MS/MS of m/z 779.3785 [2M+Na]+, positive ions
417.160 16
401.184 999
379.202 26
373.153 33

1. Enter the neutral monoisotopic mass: 378.1943
2. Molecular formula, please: C23H26N2O3
3. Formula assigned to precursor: C46H52N4NaO6+
4. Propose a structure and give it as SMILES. Cc1ccc(C(=O)N2CCOCC2)cc1NC(=O)C1(c2ccccc2)CCC1
5. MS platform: Bruker timsTOF Pro 2
6. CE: 20/40/60 eV combined
7. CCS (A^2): 278.6
